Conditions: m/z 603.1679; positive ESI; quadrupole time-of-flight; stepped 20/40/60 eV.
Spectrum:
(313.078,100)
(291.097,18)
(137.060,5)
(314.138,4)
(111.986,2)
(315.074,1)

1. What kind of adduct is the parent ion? [2M+Na]+
2. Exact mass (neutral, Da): 290.0889
3. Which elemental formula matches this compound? C15H15FN2OS
4. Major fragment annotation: 313.078 C15H15FN2NaOS+
5. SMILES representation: O=C(c1cscn1)N1CCC(Cc2ccc(F)cc2)C1
6. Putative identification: 4-{3-[(4-fluorophenyl)methyl]pyrrolidine-1-carbonyl}-1,3-thiazole
